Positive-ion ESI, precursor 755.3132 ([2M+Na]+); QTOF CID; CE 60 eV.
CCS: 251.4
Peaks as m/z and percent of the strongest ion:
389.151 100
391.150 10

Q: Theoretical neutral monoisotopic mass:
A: 366.1613
Q: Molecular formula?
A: C18H26N2O4S
Q: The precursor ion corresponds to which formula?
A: C36H52N4NaO8S2+
